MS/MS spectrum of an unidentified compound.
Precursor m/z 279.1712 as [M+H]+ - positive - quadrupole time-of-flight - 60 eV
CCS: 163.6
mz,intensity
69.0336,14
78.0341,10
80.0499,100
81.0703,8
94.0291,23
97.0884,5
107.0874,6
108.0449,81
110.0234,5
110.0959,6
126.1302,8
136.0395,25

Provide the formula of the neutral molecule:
C15H22N2O3
Predicted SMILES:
CCC1(CO)CCCN(C(=O)c2ncoc2C2CC2)C1
